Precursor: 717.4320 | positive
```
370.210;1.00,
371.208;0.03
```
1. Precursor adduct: [2M+Na]+
2. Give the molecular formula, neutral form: C19H29N3O3
3. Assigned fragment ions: 370.210 C19H29N3NaO3+
4. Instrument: Bruker timsTOF Pro 2
5. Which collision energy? 20 eV
6. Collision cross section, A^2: 258.7
